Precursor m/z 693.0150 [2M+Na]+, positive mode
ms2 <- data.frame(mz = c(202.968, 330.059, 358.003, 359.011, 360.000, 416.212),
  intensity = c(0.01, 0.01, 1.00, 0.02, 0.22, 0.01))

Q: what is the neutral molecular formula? C14H10ClN3O3S. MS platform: Bruker timsTOF Pro 2. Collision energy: stepped 20/40/60 eV. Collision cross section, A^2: 235.2.
